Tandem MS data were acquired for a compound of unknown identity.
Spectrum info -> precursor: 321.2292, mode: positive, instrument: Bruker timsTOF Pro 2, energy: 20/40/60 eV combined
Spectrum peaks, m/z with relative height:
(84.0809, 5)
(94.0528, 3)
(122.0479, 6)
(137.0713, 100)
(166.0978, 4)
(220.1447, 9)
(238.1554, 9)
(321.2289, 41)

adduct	[M+H]+
formula	C17H28N4O2
smiles	CC1CN(C2CCN(C(=O)c3cc(C(C)C)[nH]n3)CC2)CCO1
